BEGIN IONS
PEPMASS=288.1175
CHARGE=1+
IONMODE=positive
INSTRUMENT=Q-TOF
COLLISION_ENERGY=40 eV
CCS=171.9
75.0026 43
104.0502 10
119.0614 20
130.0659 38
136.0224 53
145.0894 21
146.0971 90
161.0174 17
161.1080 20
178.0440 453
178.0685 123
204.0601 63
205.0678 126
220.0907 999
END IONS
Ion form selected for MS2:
[M+H]+
Deduce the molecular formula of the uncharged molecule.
C15H17N3OS
Structure, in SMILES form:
CC(C)c1ccc(-c2nnc(NC(=O)C3CC3)s2)cc1
